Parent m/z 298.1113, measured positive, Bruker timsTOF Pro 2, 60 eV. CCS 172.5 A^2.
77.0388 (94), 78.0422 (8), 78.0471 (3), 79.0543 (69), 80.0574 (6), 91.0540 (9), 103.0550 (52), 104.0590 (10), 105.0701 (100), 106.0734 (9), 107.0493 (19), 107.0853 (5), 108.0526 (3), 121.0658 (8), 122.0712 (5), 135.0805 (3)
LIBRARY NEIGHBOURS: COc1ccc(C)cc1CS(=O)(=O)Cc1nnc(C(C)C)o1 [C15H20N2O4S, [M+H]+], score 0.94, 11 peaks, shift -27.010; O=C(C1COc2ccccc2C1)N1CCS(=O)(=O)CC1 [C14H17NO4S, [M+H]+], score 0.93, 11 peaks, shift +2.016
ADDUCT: [M+H]+
FORMULA: C14H19NO4S
SMILES: Cc1ccc(OCC(=O)NC2CCS(=O)(=O)C2)c(C)c1
